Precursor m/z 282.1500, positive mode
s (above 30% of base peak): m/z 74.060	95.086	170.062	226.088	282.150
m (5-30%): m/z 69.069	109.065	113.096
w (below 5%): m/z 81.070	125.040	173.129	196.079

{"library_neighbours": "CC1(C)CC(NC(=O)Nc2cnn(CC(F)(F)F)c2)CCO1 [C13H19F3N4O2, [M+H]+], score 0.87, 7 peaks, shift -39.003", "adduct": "[M+H]+", "neutral_mass": "281.1427", "candidate_formulas": "C15H20FNO3 (0.0 ppm), C8H17F2N7O2 (+5.5 ppm), C15H23NO2S (-7.9 ppm); 17 CHNOPSFCl formulas within 10 ppm", "formula": "C15H20FNO3", "precursor_ion": "C15H21FNO3+", "fragments": "226.088 C11H13FNO3+; 170.062 C8H9FNO2+; 74.060 C3H8NO+", "smiles": "CC1(C)CC(NC(=O)Cc2ccc(O)c(F)c2)CCO1", "instrument": "Bruker timsTOF Pro 2", "collision_energy": "20 eV", "ccs": "163.5"}
